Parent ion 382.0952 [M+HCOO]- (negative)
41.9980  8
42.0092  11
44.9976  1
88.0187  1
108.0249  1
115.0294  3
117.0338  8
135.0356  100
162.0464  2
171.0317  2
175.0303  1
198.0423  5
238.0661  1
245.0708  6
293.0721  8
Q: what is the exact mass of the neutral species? 337.0975. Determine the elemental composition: C17H12FN5O2. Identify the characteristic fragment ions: 41.9980 = cyanate. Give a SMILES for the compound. O=C(NCc1nnnn1-c1ccc(F)cc1)c1cc2ccccc2o1. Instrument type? Orbitrap ID-X. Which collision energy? NCE 60.
